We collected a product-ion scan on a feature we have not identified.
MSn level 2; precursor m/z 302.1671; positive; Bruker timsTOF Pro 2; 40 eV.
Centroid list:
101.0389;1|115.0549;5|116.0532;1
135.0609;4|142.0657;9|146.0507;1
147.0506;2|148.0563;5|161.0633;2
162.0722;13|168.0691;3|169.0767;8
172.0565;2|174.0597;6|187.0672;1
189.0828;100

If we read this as [M+H]+, the neutral should be 302.1671 - 1.0073 = 301.1598 Da.
Even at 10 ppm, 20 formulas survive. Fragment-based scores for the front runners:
C17H20FN3O +2.6 ppm, 97%
C7H18F3N9O +3.9 ppm, 91%
C10H17F2N9 +7.7 ppm, 92%
The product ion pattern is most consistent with C17H20FN3O (mass error +2.6 ppm, RDBE 9).
Interpretation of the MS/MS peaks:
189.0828 C11H10FN2+, loss of C6H11NO
174.0597 C10H7FN2+, loss of C7H14NO
162.0722 C10H9FN+, loss of C7H12N2O
148.0563 C9H7FN+, loss of C8H14N2O
Fragment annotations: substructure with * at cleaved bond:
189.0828 *C(C)c1ccc(-n2cccn2)c(F)c1
174.0597 *C(*)c1ccc(-n2cccn2)c(F)c1
In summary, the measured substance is CC(NC(=O)C1(C)CCC1)c1ccc(-n2cccn2)c(F)c1, of composition C17H20FN3O.
